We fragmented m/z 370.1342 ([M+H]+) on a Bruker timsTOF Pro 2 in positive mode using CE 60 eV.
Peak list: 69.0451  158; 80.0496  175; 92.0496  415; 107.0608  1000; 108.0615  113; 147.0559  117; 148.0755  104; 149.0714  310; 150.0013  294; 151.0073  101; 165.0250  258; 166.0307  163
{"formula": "C18H19N5O2S", "precursor_ion": "C18H20N5O2S+", "smiles": "COc1ccc(-n2c(C)nnc2SCC(=O)NCc2ccccn2)cc1"}
